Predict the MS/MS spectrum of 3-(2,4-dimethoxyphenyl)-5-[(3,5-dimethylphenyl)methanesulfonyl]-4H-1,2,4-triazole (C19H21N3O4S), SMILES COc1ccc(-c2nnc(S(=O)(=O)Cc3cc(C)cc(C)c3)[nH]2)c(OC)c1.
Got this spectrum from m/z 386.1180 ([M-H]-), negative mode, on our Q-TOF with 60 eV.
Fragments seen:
[63.962, 3] O2S-, [66.011, 77] C2N3-, [90.035, 17], [105.022, 76], [117.022, 11], [118.029, 8], [118.042, 3], [119.033, 4], [133.017, 100], [134.024, 86], [146.025, 54], [148.040, 100], [148.046, 14], [159.045, 2], [160.042, 4], [188.050, 29]
CCS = 194.1
